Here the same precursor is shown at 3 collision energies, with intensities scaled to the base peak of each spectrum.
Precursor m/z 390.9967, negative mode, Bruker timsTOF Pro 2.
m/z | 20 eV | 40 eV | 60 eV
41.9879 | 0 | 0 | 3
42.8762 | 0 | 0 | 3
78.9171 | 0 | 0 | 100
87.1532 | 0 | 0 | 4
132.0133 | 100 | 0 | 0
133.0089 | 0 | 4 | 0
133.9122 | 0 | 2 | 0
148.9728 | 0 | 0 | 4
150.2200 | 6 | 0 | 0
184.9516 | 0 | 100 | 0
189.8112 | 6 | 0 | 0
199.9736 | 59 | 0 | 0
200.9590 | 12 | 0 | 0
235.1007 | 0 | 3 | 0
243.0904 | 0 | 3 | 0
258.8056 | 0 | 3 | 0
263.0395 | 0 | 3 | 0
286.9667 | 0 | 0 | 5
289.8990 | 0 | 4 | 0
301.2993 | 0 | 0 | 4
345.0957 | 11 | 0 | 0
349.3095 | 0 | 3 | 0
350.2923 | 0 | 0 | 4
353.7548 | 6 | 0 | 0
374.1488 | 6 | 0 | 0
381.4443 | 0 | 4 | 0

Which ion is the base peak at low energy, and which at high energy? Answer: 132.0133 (C4H6NO2S-) and 78.9171 (Br-), respectively.
adduct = [M-H]-
fragments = 132.0133 C4H6NO2S-, 78.9171 Br-
formula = C13H17BrN2O5S
smiles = COc1ccc(NC(=O)NC2CS(=O)(=O)CC2OC)c(Br)c1
